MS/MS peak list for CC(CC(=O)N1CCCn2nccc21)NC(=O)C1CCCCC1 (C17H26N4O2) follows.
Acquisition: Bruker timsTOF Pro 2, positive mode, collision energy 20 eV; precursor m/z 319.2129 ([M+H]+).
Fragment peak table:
<pre>
83.086 : 4 (C6H11+)
86.061 : 5 (C4H8NO+)
124.088 : 100 (C6H10N3+)
154.123 : 13 (C9H16NO+)
192.114 : 13 (C10H14N3O+)
196.134 : 63 (C11H18NO2+)
209.140 : 4 (C10H17N4O+)
319.213 : 9 (C17H27N4O2+)
</pre>
CCS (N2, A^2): 181.6
